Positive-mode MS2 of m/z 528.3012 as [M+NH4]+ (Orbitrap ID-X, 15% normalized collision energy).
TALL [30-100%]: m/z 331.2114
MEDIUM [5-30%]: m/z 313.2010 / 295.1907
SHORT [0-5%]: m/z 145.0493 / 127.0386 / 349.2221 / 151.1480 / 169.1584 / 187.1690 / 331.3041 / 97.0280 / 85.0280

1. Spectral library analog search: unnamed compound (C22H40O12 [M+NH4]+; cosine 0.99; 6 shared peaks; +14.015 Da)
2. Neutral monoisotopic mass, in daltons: 510.2676
3. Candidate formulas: C23H42O12 (-0.5 ppm), C19H43N8O2PS2 (-2.8 ppm), C22H39N8O2PS (+3.8 ppm); 108 CHNOPSFCl formulas within 5 ppm
4. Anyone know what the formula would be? C23H42O12
5. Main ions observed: 331.2114 C17H31O6+, 313.2010 C17H29O5+, 295.1907 C17H27O4+
6. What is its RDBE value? 3
7. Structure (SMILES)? CC(C)CCCCCCCC(=O)OCC1OC(OC2OC(CO)C(O)C(O)C2O)C(O)C(O)C1O
